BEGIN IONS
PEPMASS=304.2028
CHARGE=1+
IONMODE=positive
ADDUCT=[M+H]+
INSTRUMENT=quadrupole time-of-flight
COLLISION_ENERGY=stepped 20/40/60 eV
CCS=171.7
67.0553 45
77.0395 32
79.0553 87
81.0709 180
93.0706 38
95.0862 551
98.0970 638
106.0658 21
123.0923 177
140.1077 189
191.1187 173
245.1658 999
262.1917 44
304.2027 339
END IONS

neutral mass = 303.1947
candidate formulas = C14H26FN3O3 (-1.0 ppm), C17H25N3O2 (+2.8 ppm), C12H26ClN7 (+5.6 ppm), C12H23F2N7 (-9.2 ppm); 11 CHNOPSFCl formulas within 10 ppm
formula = C17H25N3O2
precursor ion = C17H26N3O2+
fragments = 245.1658 C15H21N2O+, 98.0970 C6H12N+, 95.0862 C7H11+
rdbe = 7
smiles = CC(=O)NC1(c2noc(C3(C)CC=CCC3)n2)CCCCC1
